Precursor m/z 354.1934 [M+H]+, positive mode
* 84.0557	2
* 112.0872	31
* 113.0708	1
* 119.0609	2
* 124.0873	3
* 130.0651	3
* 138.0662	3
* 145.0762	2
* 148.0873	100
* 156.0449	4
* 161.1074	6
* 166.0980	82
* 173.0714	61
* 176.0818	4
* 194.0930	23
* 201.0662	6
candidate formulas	C13H29Cl2N7 (-0.1 ppm), C11H25ClFN9O (+1.9 ppm), C19H23N5O2 (+2.7 ppm), C16H33ClNO3P (-7.2 ppm), C14H21F2N9 (-7.6 ppm); 33 CHNOPSFCl formulas within 10 ppm
formula	C19H23N5O2
precursor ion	C19H24N5O2+
fragments	201.0662 C11H9N2O2+, 173.0714 C10H9N2O+, 166.0980 C8H12N3O+, 161.1074 C10H13N2+, 156.0449 C10H6NO+, 148.0873 C8H10N3+, 112.0872 C5H10N3+
smiles	CCc1cc(NC(=O)CCc2nc(-c3ccc(C(C)C)cc3)no2)[nH]n1
instrument	Bruker timsTOF Pro 2
collision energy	40 eV
ccs	192.7
